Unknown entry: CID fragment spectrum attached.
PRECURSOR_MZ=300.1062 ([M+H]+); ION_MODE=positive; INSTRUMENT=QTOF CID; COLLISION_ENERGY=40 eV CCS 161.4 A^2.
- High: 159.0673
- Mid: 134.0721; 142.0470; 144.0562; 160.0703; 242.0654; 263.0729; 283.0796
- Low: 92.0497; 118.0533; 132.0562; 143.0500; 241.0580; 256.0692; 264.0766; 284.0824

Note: [M+H]+ assumed; M = 300.1062 - 1.0073 = 299.0989 Da.
My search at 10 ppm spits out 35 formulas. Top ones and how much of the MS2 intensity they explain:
C12H12F3N5O -1.6 ppm, 85%
C15H11F2N5 +2.2 ppm, 86%
C9H13N7O5 +3.7 ppm, 86%
C7H15F2N7O2S +4.4 ppm, 87%
C12H17F4NOS +7.4 ppm, 84%
The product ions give C15H11F2N5 and C7H15F2N7O2S the same support; formula: C15H11F2N5 (+2.2 ppm, RDBE 12).
Top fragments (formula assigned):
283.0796 C15H9F2N4+, loss of ammonia (H3N)
263.0729 C15H8FN4+, loss of FH4N
242.0654 C14H8F2N2+, loss of CH4N3
159.0673 C8H7N4+, loss of C7H5F2N
144.0562 C8H6N3+, loss of C7H6F2N2
142.0470 C7H6F2N+, loss of C8H6N4
Substructure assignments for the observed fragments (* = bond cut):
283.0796 *C1=Nc2nc3ccccc3n2C(c2ccc(F)cc2F)N1
242.0654 *c1nc2ccccc2n1C(*)c1ccc(F)cc1F
159.0673 *C(N)=Nc1nc2ccccc2n1*
142.0470 *NC(*)c1ccc(F)cc1F
Our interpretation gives 13-(2,4-difluorophenyl)-1,8,10,12-tetraazatricyclo[7.4.0.0,2,7]trideca-2,4,6,8,10-pentaen-11-amine (C15H11F2N5): NC1=Nc2nc3ccccc3n2C(c2ccc(F)cc2F)N1
